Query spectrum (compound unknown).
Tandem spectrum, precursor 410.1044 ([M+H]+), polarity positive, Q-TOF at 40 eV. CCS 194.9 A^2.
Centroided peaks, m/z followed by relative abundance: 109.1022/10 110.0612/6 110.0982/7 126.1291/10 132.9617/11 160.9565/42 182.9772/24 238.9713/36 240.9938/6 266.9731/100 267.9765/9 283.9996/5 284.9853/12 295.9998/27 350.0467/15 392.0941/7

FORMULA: C19H21Cl2N3O3
GROUPS: amide; alcohol; benzene ring; pyrrolidine; aryl chloride
SMILES: c1cc(Cl)c(Cl)c(Oc2ccc(C(=O)N3CCC(CO)(C(C)C)C3)nn2)c1
